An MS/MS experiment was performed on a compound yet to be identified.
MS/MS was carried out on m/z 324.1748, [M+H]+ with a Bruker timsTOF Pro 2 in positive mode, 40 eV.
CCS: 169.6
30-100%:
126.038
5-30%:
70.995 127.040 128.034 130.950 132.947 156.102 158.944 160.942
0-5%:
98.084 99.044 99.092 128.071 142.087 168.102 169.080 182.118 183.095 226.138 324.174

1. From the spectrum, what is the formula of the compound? C16H25N3O2S
2. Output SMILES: CCc1nc(CN2CCCN(C(=O)C3CCOC3)CC2)cs1
